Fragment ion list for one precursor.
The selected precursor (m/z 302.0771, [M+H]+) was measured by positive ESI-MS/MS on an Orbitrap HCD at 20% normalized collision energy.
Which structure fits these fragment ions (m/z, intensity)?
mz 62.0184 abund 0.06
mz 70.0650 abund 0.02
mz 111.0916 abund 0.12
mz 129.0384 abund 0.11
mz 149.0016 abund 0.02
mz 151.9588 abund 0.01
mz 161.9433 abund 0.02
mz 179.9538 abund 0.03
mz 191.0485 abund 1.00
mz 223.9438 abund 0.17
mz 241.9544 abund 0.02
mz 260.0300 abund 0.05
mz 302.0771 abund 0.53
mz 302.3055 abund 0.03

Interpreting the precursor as [M+H]+ gives M = 302.0771 - 1.0073, i.e. 301.0698 Da.
23 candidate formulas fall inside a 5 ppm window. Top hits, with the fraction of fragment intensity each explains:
C12H13F2N3O2S +0.6 ppm, 84%
C15H15N3S2 -3.0 ppm, 77%
C9H14F3N3O3S -3.2 ppm, 82%
C9H11F4N3O4 +4.2 ppm, 81%
C8H20N3O3PS2 +4.8 ppm, 80%
C12H13F2N3O2S accounts for the largest share of fragment intensity and is selected (+0.6 ppm, RDBE 7).
Fragment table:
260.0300 C9H8F2N3O2S+, loss of propene (C3H6)
111.0916 C6H11N2+, loss of C6H3F2NO2S
Identified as c1c(NS(=O)(=O)c2cn(C(C)C)cn2)ccc(F)c1F (molecular formula C12H13F2N3O2S).
